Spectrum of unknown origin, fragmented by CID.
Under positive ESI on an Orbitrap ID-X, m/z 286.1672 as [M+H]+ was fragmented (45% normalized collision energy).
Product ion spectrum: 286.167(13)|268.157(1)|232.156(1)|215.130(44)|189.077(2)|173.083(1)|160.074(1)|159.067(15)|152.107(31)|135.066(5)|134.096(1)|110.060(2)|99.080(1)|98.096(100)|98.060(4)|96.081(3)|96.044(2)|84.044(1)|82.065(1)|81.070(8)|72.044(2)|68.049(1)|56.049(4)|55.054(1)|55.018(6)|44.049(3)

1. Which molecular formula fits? C15H19N5O
2. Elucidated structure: c12ncnc(NC3CCC(C)N(C(=O)C=C)C3)c1cc[nH]2
